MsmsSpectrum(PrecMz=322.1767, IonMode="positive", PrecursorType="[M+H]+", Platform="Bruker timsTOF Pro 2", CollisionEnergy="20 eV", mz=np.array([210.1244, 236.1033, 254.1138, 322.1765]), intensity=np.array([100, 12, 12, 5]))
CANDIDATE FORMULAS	C9H23N9O2S (-0.4 ppm), C16H23N3O4 (+1.8 ppm), C13H27N3O4S (-8.7 ppm); 25 CHNOPSFCl formulas within 10 ppm
FORMULA	C16H23N3O4
FRAGMENTS	254.1138 C11H16N3O4+, 236.1033 C11H14N3O3+, 210.1244 C10H16N3O2+
RDBE	7
SMILES	Cn1nc(C2CCCN(C(=O)OC3CCCC3)C2)cc1C(=O)O
